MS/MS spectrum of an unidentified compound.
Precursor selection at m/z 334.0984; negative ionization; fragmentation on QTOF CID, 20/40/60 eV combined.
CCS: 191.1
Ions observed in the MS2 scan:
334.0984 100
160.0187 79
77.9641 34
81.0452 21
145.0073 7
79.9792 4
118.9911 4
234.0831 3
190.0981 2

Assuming [M-H]-, what neutral mass results? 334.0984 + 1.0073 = 335.1057 Da.
Against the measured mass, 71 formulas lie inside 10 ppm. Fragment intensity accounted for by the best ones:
C14H17N5O3S +1.4 ppm, 100%
C11H18FN5O4S -2.0 ppm, 100%
C12H22N3O4PS -3.5 ppm, 100%
C13H22ClN3O3S -4.1 ppm, 100%
Candidate C14H17N5O3S preferred (+1.4 ppm, RDBE 9); candidates such as C11H18FN5O4S achieve the same coverage only with more heteroatom kinds.
Product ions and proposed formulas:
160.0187 C4H6N3O2S-, loss of C10H10N2O
145.0073 C4H5N2O2S-, loss of C10H11N3O
81.0452 C4H5N2-, loss of C10H11N3O3S
79.9792 H2NO2S-, loss of C14H14N4O
77.9641 NO2S-, loss of C14H16N4O
Verdict: C1C(=O)N(C)C(c2cccnc2)C1NS(=O)(=O)c1cnn(C)c1 (formula C14H17N5O3S).
